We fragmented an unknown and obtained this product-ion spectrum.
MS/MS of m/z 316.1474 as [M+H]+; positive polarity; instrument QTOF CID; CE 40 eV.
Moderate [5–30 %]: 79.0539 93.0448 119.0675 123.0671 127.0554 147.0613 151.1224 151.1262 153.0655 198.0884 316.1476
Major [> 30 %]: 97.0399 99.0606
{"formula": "C14H19F2N3O3", "smiles": "Cc1noc(COC2CN(C(=O)C3CCCC(F)(F)C3)C2)n1"}
